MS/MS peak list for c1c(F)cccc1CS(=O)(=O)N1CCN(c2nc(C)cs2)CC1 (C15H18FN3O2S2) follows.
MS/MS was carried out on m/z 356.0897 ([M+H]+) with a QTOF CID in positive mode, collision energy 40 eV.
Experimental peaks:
peaks = {83.0286: 5, 100.0220: (3, "C4H6NS+"), 109.0450: (100, "C7H6F+"), 114.0249: (19, "C4H6N2S+"), 115.0326: (41, "C4H7N2S+"), 127.0326: (9, "C5H7N2S+"), 141.0485: (4, "C6H9N2S+"), 142.0562: (2, "C6H10N2S+")}
